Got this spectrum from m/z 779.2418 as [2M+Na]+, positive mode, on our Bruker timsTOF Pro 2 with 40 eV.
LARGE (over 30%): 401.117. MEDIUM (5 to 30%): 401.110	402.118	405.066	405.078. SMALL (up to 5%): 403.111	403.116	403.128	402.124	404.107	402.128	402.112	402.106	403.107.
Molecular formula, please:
C18H22N2O5S
